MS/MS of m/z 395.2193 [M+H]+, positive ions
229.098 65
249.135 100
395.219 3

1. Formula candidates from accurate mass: C21H26N6O2 (+0.8 ppm), C19H39O2PS2 (-2.2 ppm), C26H28F2O (+3.0 ppm), C16H26F4N6O (+4.1 ppm); 34 CHNOPSFCl formulas within 5 ppm
2. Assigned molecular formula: C21H26N6O2
3. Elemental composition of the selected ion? C21H27N6O2+
4. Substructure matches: amide, benzene ring, piperidine
5. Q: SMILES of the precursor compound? O=C(CCC(=O)N1CCC(c2ccccc2)=N1)N1CCCC(Cn2ccnn2)C1
6. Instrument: Orbitrap ID-X
7. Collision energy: NCE 15%
